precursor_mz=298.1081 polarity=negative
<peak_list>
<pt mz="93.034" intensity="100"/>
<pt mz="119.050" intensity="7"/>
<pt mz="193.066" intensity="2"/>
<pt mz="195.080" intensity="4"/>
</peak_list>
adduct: [M-H]-
neutral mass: 299.1158
formula: C17H17NO4
fragments: 195.080 C14H11O-; 119.050 C8H7O-; 93.034 C6H5O-
smiles: CC(=O)NC(Cc1cccc(Oc2ccccc2)c1)C(=O)O
instrument: Bruker timsTOF Pro 2
collision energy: 60 eV
ccs: 244.3
